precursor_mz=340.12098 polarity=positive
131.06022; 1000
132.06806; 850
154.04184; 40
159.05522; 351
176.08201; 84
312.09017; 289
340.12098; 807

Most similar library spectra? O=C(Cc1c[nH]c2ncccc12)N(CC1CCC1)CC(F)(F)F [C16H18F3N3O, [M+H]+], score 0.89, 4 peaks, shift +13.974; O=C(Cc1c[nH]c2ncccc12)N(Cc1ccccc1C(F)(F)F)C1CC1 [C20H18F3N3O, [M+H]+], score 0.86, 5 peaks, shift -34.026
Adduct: [M+H]+
What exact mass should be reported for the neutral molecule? 339.1138
Write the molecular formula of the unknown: C19H18ClN3O
Structural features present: amide, benzene ring, pyridine, aryl chloride
Report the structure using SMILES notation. c1(Cl)ccc(C2(NC(=O)Cc3c[nH]c4ncccc34)CCC2)cc1
State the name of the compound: N-[1-(4-chlorophenyl)cyclobutyl]-2-{1H-pyrrolo[2,3-b]pyridin-3-yl}acetamide
Instrument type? Orbitrap ID-X
Which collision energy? stepped or merged NCE 20/45/60
